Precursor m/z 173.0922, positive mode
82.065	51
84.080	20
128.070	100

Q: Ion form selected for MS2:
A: [M+H-H2O]+
Q: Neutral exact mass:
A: 190.0954
Q: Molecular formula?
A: C7H14N2O4
Q: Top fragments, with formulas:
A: 128.070 C6H10NO2+, 84.080 C5H10N+, 82.065 C5H8N+
Q: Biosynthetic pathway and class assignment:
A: Amino acids and Peptides > Small peptides > Aminoacids
Q: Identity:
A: 2,6-Diaminopimelic acid
Q: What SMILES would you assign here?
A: NC(CCCC(N)C(=O)O)C(=O)O
Q: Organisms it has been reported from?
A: Escherichia coli, Streptomyces sundarbansensis, Streptomyces koyangensis and 13 more
Q: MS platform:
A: Orbitrap ID-X
Q: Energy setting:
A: NCE 30
